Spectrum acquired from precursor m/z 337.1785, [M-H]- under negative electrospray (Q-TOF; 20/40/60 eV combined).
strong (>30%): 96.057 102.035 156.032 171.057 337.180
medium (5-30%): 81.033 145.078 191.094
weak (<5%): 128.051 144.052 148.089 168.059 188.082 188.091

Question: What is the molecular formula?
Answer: C18H22N6O
Question: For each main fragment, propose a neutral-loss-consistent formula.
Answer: 171.057 C10H7N2O-; 102.035 C7H4N-; 96.057 C4H6N3-
Question: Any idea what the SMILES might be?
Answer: CCc1nc2n(n1)CCCC2NC(=O)NC(C)c1cccc(C#N)c1
